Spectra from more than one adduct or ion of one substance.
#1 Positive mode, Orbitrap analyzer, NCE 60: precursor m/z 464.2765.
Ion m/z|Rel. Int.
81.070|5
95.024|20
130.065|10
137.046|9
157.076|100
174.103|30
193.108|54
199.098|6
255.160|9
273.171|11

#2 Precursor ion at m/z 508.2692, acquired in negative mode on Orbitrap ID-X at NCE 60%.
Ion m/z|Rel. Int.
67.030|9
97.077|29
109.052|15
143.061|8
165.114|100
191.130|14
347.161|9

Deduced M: 463.2692 from 464.2765 as [M+H]+; 463.2710 from 508.2692 as [M+HCOO]-.
What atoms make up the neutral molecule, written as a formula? C25H33N7O2. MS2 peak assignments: from the [M+H]+ precursor, 273.171 C15H21N4O+; 255.160 C15H19N4+; 193.108 C9H13N4O+; 174.103 C10H12N3+; 157.076 C10H9N2+. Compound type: Azoles / Imidazoles. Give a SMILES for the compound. CCCCNc1ncc(C(=O)NCc2ccc(-n3ccnc3)cc2)c(NC2CCC(O)CC2)n1.
